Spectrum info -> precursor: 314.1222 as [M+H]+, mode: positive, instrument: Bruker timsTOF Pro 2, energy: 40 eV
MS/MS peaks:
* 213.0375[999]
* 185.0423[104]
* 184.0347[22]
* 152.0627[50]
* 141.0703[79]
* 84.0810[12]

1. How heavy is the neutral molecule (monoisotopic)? 313.1136
2. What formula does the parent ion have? C18H20NO2S+
3. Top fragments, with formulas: 213.0375 C13H9OS+, 185.0423 C12H9S+
4. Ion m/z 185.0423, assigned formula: C12H9S+
5. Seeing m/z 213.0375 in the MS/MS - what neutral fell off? C5H11NO
6. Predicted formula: C18H19NO2S
7. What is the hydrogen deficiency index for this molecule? 10
8. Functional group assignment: amide; alcohol; benzene ring; piperidine; thiophene
9. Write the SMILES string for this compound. C(=O)(c1cc2c(s1)-c1ccccc1CC2)N1CCC(O)CC1
10. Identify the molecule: 1-{4H,5H-naphtho[1,2-b]thiophene-2-carbonyl}piperidin-4-ol
